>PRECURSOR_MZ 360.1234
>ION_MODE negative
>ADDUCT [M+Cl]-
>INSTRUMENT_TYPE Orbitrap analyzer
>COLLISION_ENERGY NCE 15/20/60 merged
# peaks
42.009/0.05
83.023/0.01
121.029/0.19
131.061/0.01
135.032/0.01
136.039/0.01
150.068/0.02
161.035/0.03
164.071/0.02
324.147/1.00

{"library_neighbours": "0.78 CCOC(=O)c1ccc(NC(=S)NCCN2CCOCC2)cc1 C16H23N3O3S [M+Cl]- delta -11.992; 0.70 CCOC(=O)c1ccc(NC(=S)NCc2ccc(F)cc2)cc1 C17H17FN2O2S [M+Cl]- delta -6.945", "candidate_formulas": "C17H19N5O2 (+0.4 ppm), C14H28FNO2S2 (-1.7 ppm), C12H20ClN9 (+3.0 ppm), C14H20FN5O3 (-3.1 ppm), C16H23NO6 (+4.5 ppm); 15 CHNOPSFCl formulas within 5 ppm", "formula": "C17H19N5O2", "groups": "benzene ring", "name": "N-[2-(benzyloxy)-3-ethoxybenzyl]-1H-tetrazol-5-amine", "smiles": "CCOc1cccc(CNc2nn[nH]n2)c1OCc1ccccc1"}
